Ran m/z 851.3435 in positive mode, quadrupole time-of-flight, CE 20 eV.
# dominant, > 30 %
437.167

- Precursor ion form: [2M+Na]+
- Mass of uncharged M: 414.1766
- MolecularFormula: C20H25F3N2O4
